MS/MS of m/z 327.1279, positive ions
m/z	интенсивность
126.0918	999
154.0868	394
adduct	[M+H]+
candidate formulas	C16H20ClFN2O2 (+2.7 ppm), C12H18F4N4S (+5.5 ppm), C17H15FN4O2 (+8.3 ppm); 54 CHNOPSFCl formulas within 10 ppm
formula	C16H20ClFN2O2
fragments	154.0868 C8H12NO2+, 126.0918 C7H12NO+
groups	amide; lactam; benzene ring; aryl fluoride; aryl chloride
smiles	CCC(C(=O)N(C)Cc1ccc(Cl)c(F)c1)N1CCCC1=O
instrument	Bruker timsTOF Pro 2
collision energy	20 eV
ccs	175.3
